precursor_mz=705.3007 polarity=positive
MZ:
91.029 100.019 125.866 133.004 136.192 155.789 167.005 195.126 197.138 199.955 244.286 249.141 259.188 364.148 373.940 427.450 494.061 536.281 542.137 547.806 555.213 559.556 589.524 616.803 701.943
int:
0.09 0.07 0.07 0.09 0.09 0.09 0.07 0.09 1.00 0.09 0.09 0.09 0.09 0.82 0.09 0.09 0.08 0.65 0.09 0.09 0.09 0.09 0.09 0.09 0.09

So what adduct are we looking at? [2M+Na]+. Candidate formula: C19H23N3OS. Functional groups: urea; benzene ring; thiazole. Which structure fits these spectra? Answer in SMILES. CN(CC1(c2ccccc2)CC1)C(=O)NCc1nc(C2CC2)cs1. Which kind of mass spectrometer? Bruker timsTOF Pro 2. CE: 40 eV. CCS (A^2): 247.7.
